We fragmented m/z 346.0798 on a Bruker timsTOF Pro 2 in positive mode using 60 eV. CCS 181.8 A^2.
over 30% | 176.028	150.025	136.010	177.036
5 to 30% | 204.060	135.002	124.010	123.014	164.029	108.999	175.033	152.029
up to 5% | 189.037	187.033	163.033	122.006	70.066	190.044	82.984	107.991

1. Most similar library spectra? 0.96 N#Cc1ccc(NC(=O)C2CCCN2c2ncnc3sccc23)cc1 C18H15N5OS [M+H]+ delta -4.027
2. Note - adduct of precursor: [M+H]+
3. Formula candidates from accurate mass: C15H15N5OS2 (+2.1 ppm), C13H17FN3O3PS (+3.8 ppm), C16H16N3O2PS (+7.1 ppm); 94 CHNOPSFCl formulas within 10 ppm
4. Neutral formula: C15H15N5OS2
5. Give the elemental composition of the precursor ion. C15H16N5OS2+
6. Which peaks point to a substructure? 70.066 = pyrrolinium (proline/pyrrolidine immonium)
7. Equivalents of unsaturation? 11
8. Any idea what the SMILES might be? Cc1nscc1NC(=O)C1CCCN1c1ncnc2sccc12
